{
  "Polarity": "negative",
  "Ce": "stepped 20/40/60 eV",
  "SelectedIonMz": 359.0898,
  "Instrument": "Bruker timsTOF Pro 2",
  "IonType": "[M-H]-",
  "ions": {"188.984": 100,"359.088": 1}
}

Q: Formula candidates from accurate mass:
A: C18H20N2O2S2 (+1.3 ppm), C13H15F3N6OS (-2.6 ppm), C16H19F3N2S2 (+8.1 ppm), C11H21FN2O8S (-8.9 ppm), C14H21F4O2PS (+9.7 ppm); 123 CHNOPSFCl formulas within 10 ppm
Q: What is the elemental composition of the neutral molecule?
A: C18H20N2O2S2
Q: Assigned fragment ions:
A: 188.984 C10H5S2-
Q: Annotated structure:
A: O=C(NCCCN1CCOCC1)c1cc2sc3ccccc3c2s1
